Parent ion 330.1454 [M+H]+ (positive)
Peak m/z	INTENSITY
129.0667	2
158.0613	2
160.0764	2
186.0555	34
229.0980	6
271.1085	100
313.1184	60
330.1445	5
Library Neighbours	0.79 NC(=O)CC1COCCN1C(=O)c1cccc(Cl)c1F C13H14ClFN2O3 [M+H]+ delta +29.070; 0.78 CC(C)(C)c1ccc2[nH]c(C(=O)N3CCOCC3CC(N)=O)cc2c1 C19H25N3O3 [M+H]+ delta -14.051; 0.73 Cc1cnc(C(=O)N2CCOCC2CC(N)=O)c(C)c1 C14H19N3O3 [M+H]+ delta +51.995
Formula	C17H19N3O4
Smiles	Cc1nc(-c2ccccc2)oc1C(=O)N1CCOCC1CC(N)=O
Instrument	Bruker timsTOF Pro 2
Collision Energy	20 eV
Ccs	176.4
